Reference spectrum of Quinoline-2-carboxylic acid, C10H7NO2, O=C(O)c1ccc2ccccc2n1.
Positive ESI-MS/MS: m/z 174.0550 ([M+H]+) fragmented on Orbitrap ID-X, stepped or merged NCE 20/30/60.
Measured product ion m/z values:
mz: [91.054, 95.049, 101.039, 119.049, 128.050, 146.060, 174.055]
RelativeIntensity: [4, 7, 3, 6, 56, 100, 39]
assignment: [null, null, null, null, "C9H6N+", "C9H8NO+", "C10H8NO2+"]
